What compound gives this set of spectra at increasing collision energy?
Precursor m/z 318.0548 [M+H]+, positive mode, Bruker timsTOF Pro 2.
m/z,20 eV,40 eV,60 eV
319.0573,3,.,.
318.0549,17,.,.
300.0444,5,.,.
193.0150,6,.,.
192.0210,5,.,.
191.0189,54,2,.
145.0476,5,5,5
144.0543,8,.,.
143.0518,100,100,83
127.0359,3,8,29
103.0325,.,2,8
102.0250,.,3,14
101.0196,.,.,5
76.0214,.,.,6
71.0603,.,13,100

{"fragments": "191.0189 C5H9N3OS2+", "formula": "C12H13F2N3OS2", "smiles": "CN(C)c1nc(CS(=O)Cc2c(F)cccc2F)ns1", "name": "3-{[(2,6-difluorophenyl)methanesulfinyl]methyl}-N,N-dimethyl-1,2,4-thiadiazol-5-amine"}
